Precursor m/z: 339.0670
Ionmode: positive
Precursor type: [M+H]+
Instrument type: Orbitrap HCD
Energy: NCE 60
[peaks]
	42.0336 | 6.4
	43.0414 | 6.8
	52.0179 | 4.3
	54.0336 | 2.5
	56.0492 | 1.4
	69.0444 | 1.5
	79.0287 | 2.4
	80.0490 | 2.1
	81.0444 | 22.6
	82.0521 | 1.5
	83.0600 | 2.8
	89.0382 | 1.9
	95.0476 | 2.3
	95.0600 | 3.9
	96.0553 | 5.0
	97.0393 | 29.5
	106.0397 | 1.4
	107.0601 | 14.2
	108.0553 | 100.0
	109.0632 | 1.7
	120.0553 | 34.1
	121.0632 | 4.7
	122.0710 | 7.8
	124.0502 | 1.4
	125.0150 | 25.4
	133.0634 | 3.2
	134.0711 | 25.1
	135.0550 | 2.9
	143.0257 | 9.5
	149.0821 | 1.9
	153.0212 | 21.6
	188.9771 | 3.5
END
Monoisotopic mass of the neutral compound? 338.0604
Calculated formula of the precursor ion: C14H16ClN4O2S+
Which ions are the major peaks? 134.0711 C7H8N3+, 125.0150 C7H6Cl+, 120.0553 C6H6N3+, 108.0553 C5H6N3+, 81.0444 C4H5N2+
Give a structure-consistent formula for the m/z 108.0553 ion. C5H6N3+
m/z 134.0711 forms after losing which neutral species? C7H8ClNO2S
Any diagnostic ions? 125.0150 = chlorobenzyl
Molecular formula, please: C14H15ClN4O2S
Ring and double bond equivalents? 9
Substructures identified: aniline nitrogen; sulfonamide; benzene ring; aryl chloride
Can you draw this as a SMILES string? Cc1ccc(S(=O)(=O)NC2CN(c3cnccn3)C2)cc1Cl
